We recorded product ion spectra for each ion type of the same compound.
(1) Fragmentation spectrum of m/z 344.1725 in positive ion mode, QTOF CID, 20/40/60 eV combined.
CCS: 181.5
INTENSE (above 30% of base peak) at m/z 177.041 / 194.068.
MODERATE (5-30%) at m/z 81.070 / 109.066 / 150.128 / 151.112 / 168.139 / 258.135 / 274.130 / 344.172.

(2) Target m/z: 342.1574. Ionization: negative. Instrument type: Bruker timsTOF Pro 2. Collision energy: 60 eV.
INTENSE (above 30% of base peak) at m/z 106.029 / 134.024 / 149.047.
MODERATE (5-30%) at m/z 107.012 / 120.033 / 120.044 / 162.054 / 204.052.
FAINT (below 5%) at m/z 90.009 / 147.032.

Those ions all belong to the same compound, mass 343.1652 from 344.1725 as [M+H]+; 343.1647 from 342.1574 as [M-H]-.
{"formula": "C17H21N5O3", "fragments": "from the [M+H]+ precursor, 258.135 C13H16N5O+; 194.068 C7H8N5O2+; 177.041 C7H5N4O2+; 151.112 C10H15O+; 81.070 C6H9+", "smiles": "Cn1cnc2c(C(=O)N3CC4(CCC4)C3C3CCCO3)n[nH]c2c1=O"}
